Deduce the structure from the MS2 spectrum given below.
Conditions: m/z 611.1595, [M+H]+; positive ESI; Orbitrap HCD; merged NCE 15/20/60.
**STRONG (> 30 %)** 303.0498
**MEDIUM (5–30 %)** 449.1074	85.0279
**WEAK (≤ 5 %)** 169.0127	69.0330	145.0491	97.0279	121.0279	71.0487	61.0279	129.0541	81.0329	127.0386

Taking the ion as [M+H]+, the neutral mass is 611.1595 - 1.0073 = 610.1522 Da.
Neutral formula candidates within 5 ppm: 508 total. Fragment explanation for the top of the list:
C32H26N4O7S 0.0 ppm, 100%
C26H25F3N4O10 -0.1 ppm, 100%
C32H32ClO8P -0.2 ppm, 100%
C24H22N10O10 +0.3 ppm, 100%
C27H30O16 -1.9 ppm, 100%
Candidate C27H30O16 preferred (-1.9 ppm, RDBE 13); candidates such as C24H22N10O10 achieve the same coverage only with more heteroatom kinds.
Assign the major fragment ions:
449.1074 C21H21O11+, loss of an anhydrohexose (C6H10O5)
303.0498 C15H11O7+, loss of C12H20O9
85.0279 C4H5O2+, loss of C23H26O14
Putative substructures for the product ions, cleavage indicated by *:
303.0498 *Oc1cc(O)c2c(=O)c(O*)c(-c3ccc(O)cc3)oc2c1O
85.0279 *C(C)C(O)C(*)O
Biosynthetic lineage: Shikimates and Phenylpropanoids / Flavonoids / Flavonols
Structure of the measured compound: Sinocrassoside C1, C27H30O16, CC1OC(Oc2cc(O)c3c(=O)c(OC4OC(CO)C(O)C(O)C4O)c(-c4ccc(O)cc4)oc3c2O)C(O)C(O)C1O.
